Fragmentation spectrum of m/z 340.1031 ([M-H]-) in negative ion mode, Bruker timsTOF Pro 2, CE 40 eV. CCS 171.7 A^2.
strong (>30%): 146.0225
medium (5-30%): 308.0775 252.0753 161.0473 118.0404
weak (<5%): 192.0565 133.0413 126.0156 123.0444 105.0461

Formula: C14H14F3N5O2
Smiles: COC1CN(C(=O)c2ccncc2C(F)(F)F)CC1c1c[nH]nn1
